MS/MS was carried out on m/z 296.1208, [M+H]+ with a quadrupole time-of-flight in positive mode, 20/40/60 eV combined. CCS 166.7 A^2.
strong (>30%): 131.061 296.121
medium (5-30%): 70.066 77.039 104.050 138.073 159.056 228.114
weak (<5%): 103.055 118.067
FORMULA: C14H15F2N3O2
GROUPS: amide, benzene ring, pyrrolidine, pyrazole
SMILES: O=C(Cc1n[nH]c2ccccc12)N1CCC(OC(F)F)C1
